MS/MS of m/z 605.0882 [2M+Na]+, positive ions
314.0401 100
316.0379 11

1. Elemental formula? C13H13N3OS2
2. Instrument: Bruker timsTOF Pro 2
3. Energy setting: stepped 20/40/60 eV
4. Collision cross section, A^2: 222.0
